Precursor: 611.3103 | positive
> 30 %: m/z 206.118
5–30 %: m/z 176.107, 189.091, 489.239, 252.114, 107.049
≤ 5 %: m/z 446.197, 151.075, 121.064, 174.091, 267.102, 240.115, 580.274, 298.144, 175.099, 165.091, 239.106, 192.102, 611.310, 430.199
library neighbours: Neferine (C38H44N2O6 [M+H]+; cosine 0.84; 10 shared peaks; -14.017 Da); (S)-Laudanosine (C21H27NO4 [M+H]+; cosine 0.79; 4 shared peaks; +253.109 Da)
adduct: [M+H]+
candidate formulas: C21H50N6O10S2 (+0.1 ppm), C29H47Cl2F3N4O2 (+0.3 ppm), C37H42N2O6 (-2.1 ppm); 250 CHNOPSFCl formulas within 5 ppm
formula: C37H42N2O6
diagnostic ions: 121.064 = methoxybenzyl; 107.049 = hydroxybenzyl
class: Organoheterocyclic compounds > Isoquinolines and derivatives > Benzylisoquinolines
smiles: COc1cc2c(cc1OC)C(Cc1ccc(O)c(Oc3cc4c(cc3OC)CCN(C)C4Cc3ccc(O)cc3)c1)N(C)CC2
name: Liensinine
main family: Nelumbonaceae
instrument: Orbitrap ID-X
collision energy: NCE 45
